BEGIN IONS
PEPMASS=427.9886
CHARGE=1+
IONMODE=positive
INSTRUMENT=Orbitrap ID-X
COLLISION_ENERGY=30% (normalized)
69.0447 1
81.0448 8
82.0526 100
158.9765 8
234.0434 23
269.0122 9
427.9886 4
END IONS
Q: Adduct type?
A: [M+H]+
Q: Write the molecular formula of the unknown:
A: C18H13Cl4N3O
Q: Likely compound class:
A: Benzenoids > Benzene and substituted derivatives > Halobenzenes
Q: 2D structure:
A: Clc1ccc(CON=C(Cn2ccnc2)c2ccc(Cl)cc2Cl)c(Cl)c1
Q: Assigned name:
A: oxiconazole
